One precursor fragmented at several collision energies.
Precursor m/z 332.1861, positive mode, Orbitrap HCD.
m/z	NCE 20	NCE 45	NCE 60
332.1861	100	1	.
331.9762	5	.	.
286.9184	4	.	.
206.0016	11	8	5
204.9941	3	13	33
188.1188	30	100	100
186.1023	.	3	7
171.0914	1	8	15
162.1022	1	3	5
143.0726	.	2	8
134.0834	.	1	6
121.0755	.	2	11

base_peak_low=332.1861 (C20H22N5+); base_peak_high=188.1188 (C11H14N3+)
ADDUCT	[M+H]+
FRAGMENTS	188.1188 C11H14N3+, 171.0914 C11H11N2+, 121.0755 C7H9N2+
FORMULA	C20H21N5
SMILES	c1ccc2c(N3CCN(c4ccc(C5CC5)nn4)CC3)ccnc2c1
